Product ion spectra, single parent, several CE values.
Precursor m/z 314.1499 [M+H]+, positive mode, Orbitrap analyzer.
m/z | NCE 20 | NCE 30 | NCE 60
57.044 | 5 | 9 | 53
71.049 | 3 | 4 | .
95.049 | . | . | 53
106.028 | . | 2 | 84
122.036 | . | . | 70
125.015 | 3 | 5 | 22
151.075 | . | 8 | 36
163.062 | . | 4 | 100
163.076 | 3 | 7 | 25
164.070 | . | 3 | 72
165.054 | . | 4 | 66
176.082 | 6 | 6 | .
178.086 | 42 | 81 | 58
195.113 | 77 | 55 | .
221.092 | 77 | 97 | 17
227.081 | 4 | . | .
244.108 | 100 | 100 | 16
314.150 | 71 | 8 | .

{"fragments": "221.092 C11H13N2O3+; 195.113 C10H15N2O2+; 178.086 C10H12NO2+; 164.070 C9H10NO2+; 163.062 C9H9NO2+; 95.049 C6H7O+; 57.044 C2H5N2+", "formula": "C17H19N3O3", "smiles": "C(C)(=NNC(=O)Nc1ccccc1)c1ccc(OC)cc1OC"}
